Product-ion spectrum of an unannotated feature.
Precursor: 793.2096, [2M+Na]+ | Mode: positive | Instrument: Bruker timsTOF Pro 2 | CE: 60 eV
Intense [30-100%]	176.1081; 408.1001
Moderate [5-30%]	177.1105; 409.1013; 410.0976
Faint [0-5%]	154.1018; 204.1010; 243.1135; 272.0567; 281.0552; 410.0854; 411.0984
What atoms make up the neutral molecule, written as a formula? C19H19N3O4S. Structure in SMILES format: N#Cc1cccc(S(=O)(=O)NC(C(=O)N2CCOCC2)c2ccccc2)c1.
